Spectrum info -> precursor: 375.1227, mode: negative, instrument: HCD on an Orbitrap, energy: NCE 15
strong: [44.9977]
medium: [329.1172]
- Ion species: [M+HCOO]-
- what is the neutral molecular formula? C17H19ClN4O
- Which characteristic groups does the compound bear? amide, benzene ring, aryl chloride
- 2D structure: Cn1nnc2c1CCC(NC(=O)C1CC1c1ccc(Cl)cc1)C2
